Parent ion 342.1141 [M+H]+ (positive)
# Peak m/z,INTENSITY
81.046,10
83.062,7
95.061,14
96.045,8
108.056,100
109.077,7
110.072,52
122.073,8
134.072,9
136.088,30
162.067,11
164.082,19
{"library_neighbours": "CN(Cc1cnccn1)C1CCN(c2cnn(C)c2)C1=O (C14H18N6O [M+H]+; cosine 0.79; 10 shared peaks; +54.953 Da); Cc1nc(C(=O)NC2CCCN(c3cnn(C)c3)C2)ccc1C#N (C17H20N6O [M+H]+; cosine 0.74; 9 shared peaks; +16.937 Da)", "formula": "C15H15N7OS", "fragments": "164.082 C8H10N3O+, 136.088 C7H10N3+, 110.072 C5H8N3+, 108.056 C5H6N3+, 95.061 C5H7N2+", "groups": "lactam; thioether; benzene ring; pyrazole", "smiles": "n1nnc(SC2CCN(c3cnn(C)c3)C2=O)n1-c1ccccc1", "name": "1-(1-methyl-1H-pyrazol-4-yl)-3-[(1-phenyl-1H-1,2,3,4-tetrazol-5-yl)sulfanyl]pyrrolidin-2-one", "instrument": "Bruker timsTOF Pro 2", "collision_energy": "60 eV", "ccs": "180.5"}
